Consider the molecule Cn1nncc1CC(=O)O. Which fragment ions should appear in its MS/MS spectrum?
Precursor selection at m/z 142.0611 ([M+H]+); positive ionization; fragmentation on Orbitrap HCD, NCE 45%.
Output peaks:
# +++ (over 30%)
97.0632 [C4H7N3+]
# ++ (5 to 30%)
42.0337 43.0177 [C2H3O+] 54.0336 55.0177 55.0415 58.0285 68.0492 96.0554 [C4H6N3+] 100.0391 124.0503 [C5H6N3O+] 142.0610 [C5H8N3O2+]
